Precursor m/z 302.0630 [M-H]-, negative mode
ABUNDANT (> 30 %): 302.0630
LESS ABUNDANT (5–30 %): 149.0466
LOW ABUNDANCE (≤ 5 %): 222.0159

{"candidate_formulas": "C13H18ClNO3S (+2.3 ppm), C11H11F6NO2 (+2.9 ppm), C11H14F5NOS (-4.5 ppm), C11H14FN3O4S (+4.5 ppm); 26 CHNOPSFCl formulas within 5 ppm", "formula": "C13H18ClNO3S", "smiles": "CCOc1cc(S(=O)(=O)NC2CCCC2)ccc1Cl", "instrument": "Orbitrap ID-X", "collision_energy": "NCE 20%"}
